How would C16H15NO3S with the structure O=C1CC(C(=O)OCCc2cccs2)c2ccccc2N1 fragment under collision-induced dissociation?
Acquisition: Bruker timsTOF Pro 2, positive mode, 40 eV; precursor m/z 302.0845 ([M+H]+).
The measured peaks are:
67.055 4
77.039 14 C6H5+
111.027 100 C6H7S+
128.050 5 C9H6N+
146.060 6 C9H8NO+
